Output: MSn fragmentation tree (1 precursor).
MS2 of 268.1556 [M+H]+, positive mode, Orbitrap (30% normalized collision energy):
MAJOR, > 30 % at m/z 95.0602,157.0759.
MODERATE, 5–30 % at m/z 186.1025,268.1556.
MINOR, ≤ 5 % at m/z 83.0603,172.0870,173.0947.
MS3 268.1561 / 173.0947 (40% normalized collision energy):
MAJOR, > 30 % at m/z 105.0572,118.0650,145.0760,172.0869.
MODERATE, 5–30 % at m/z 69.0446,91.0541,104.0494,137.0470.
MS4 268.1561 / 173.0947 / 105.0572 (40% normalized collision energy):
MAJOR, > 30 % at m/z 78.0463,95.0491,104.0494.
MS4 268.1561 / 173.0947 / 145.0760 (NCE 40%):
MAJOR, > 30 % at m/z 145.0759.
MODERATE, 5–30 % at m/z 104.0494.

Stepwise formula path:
C15H18N5+, minus C5H7N2 gives C10H11N3+, minus C3H4N2 gives C7H7N+
C15H18N5+, minus C5H7N2 gives C10H11N3+, minus CH2N gives C9H9N2+
1. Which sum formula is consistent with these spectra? C15H17N5
2. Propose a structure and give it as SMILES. Cn1ccnc1CNCc1ccc(-n2ccnc2)cc1
